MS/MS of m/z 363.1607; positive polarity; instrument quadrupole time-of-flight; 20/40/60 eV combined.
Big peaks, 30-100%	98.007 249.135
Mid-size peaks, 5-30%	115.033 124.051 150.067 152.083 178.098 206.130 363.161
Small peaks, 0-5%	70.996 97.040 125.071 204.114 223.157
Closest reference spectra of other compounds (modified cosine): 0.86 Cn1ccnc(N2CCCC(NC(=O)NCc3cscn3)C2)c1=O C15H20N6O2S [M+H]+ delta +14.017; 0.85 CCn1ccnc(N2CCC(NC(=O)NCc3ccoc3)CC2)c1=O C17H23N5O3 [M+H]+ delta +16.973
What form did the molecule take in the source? [M+H]+
Formula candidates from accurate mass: C11H26N2O11 (-0.7 ppm), C16H22N6O2S (+2.6 ppm), C14H24FN4O4P (+4.2 ppm); 82 CHNOPSFCl formulas within 10 ppm
Deduce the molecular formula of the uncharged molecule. C16H22N6O2S
Candidate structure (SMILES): CCn1ccnc(N2CCC(NC(=O)NCc3cscn3)CC2)c1=O
